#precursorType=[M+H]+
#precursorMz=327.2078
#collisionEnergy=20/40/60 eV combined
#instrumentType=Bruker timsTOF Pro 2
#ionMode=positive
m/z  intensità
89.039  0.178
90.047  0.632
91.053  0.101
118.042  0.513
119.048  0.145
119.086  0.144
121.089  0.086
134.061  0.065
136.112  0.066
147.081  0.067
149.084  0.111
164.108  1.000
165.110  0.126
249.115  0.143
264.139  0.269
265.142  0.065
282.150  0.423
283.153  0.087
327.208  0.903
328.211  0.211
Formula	C20H26N2O2
Rdbe	9
Groups	amide; phenol; tertiary amine; benzene ring
Smiles	CN(C)Cc1ccc(C(=O)Nc2cc(C(C)(C)C)ccc2O)cc1
